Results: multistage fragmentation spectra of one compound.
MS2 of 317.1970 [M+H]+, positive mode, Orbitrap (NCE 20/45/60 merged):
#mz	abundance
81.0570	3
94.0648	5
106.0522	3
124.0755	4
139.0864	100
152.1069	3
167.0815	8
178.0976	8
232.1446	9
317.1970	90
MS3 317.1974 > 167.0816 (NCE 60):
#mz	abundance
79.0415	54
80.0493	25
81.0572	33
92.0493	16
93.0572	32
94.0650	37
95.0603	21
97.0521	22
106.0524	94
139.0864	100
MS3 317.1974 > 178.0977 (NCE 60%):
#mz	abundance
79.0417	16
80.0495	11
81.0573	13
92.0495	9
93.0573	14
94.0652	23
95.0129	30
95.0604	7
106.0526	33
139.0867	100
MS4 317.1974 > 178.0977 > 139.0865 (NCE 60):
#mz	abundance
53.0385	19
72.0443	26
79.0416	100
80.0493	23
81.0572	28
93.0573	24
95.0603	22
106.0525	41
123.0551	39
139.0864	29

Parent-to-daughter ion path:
C17H25N4O2+ -(C9H14N2)-> C8H11N2O2+
C17H25N4O2+ -(C8H13NO)-> C9H12N3O+ -(C2HN)-> C7H11N2O+
Q: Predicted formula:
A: C17H24N4O2
Q: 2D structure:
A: CN(C)c1ccnc(C(=O)N2CCC(N3CCCC3=O)CC2)c1
